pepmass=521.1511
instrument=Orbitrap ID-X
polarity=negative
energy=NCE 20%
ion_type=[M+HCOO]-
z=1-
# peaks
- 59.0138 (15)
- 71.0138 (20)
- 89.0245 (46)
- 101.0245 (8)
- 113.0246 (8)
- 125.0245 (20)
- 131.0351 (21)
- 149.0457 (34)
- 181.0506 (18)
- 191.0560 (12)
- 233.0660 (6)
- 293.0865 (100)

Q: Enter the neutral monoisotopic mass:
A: 476.1530
Q: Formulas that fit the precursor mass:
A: C20H28O13 (-0.2 ppm), C12H29ClF3N6O6P (+0.5 ppm), C25H24N4O4S (+2.2 ppm), C24H27Cl2FN4O (-3.6 ppm); 177 CHNOPSFCl formulas within 5 ppm
Q: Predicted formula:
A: C20H28O13
Q: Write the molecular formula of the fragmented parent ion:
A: C21H29O15-
Q: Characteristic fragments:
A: 113.0246 = hexuronic-acid or hexose ring fragment, 59.0138 = acetate or sugar cross-ring ion
Q: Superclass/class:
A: Organooxygen compounds / Carbohydrates and carbohydrate conjugates
Q: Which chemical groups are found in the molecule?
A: ester; alcohol; methoxy; glycoside; benzene ring
Q: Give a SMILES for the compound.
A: COC(=O)c1ccc(OC)cc1OC1OC(COC2OCC(O)C(O)C2O)C(O)C(O)C1O
Q: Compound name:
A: Primeverin
